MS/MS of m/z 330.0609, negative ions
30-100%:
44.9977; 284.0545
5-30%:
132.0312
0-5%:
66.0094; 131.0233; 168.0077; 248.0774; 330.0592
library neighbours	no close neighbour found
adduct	[M+HCOO]-
candidate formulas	C9H12N5O4P (0.0 ppm), C10H12ClN5O3 (-0.6 ppm), C10H11F4NO4 (+1.0 ppm); 18 CHNOPSFCl formulas within 5 ppm
formula	C10H12ClN5O3
rdbe	7
groups	alcohol; imidazole; pyrimidine; aryl chloride
name	Cladribine
smiles	Nc1nc(Cl)nc2c1ncn2C1CC(O)C(CO)O1
instrument	Orbitrap ID-X
collision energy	merged NCE 15/20/60
